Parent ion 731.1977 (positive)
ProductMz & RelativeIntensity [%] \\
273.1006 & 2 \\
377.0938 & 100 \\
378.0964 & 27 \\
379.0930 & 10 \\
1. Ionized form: [2M+Na]+
2. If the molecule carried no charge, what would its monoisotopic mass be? 354.1038
3. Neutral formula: C19H18N2O3S
4. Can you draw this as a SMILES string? COC(=O)CSc1nc2ccccc2c(=O)n1-c1cccc(C)c1C
5. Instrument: Bruker timsTOF Pro 2
6. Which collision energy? 40 eV
7. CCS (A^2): 271.8
